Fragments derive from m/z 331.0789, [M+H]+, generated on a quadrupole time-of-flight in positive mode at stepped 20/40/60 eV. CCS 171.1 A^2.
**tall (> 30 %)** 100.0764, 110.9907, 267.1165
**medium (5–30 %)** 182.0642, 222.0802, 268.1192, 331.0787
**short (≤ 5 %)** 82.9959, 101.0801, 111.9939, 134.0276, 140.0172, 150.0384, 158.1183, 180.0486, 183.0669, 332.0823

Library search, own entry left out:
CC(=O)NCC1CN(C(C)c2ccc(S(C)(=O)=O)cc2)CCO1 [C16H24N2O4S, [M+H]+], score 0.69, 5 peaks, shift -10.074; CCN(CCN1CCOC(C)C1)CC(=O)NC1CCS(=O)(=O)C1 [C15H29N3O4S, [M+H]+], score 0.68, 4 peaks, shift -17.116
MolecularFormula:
C13H18N2O4S2
Which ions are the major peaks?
182.0642 C9H12NOS+, 110.9907 C5H3OS+, 100.0764 C5H10NO+
SMILES:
O=C(c1cccs1)N1CC(CS(=O)(=O)N2CCOCC2)C1
What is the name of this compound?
4-{[1-(thiophene-2-carbonyl)azetidin-3-yl]methanesulfonyl}morpholine
